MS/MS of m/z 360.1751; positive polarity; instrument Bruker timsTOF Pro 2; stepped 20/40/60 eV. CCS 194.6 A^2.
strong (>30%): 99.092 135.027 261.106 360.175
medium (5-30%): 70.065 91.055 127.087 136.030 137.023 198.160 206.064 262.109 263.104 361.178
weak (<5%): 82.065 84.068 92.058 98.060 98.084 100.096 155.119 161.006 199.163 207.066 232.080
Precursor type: [M+H]+. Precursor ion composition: C19H26N3O2S+. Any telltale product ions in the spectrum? 91.055 = benzyl/tropylium, 70.065 = pyrrolinium (proline/pyrrolidine immonium). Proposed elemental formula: C19H25N3O2S. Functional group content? amide, tertiary amine, thioether, benzene ring, piperazine, pyrrolidine. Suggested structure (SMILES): O=C(CN1CCN(C(=O)C2Cc3ccccc3S2)CC1)N1CCCC1. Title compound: 2-[4-(2,3-dihydro-1-benzothiophene-2-carbonyl)piperazin-1-yl]-1-(pyrrolidin-1-yl)ethan-1-one.
